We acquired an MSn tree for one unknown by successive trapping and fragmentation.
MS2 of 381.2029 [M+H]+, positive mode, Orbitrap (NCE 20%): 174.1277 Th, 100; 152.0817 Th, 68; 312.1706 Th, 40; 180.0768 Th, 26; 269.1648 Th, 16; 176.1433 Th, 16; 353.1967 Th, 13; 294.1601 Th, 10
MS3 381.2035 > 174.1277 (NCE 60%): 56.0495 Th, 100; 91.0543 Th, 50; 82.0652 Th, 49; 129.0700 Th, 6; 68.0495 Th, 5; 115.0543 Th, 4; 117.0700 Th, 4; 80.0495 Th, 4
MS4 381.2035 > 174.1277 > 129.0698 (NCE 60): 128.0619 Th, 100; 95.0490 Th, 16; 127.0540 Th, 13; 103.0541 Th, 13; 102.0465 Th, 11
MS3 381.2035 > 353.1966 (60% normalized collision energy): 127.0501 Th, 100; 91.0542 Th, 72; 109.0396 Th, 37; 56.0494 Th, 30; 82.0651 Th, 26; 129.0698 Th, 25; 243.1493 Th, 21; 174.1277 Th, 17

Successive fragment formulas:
C20H25N6O2+ -(C8H9N5O2)-> C12H16N+ -(C2H7N)-> C10H9+
C20H25N6O2+ -(N2)-> C20H25N4O2+
{"formula": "C20H24N6O2", "smiles": "Cc1nnc(Cn2nnc(C(=O)N3CCC(Cc4ccccc4)CC3)c2C)o1", "name": "4-benzyl-1-{5-methyl-1-[(5-methyl-1,3,4-oxadiazol-2-yl)methyl]-1H-1,2,3-triazole-4-carbonyl}piperidine"}
